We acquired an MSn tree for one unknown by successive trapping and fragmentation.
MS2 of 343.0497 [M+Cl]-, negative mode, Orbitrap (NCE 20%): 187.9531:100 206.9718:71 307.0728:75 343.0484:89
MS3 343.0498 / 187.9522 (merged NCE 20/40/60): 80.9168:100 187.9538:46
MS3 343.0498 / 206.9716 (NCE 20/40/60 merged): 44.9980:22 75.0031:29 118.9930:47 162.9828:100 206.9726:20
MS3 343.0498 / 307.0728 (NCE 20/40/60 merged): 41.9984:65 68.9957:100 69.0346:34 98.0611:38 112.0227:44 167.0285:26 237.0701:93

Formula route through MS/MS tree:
C12H15ClF3N2O2S-, minus ClH gives C12H14F3N2O2S-
FORMULA: C12H15F3N2O2S
SMILES: c1(C)cscc1NC(=O)N1CCC(O)(C(F)(F)F)CC1
